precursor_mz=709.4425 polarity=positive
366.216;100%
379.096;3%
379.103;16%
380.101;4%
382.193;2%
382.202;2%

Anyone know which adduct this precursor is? [2M+Na]+. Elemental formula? C20H29N3O2. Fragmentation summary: 366.216 C20H29N3NaO2+. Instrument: Bruker timsTOF Pro 2. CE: 20 eV. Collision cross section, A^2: 266.1.
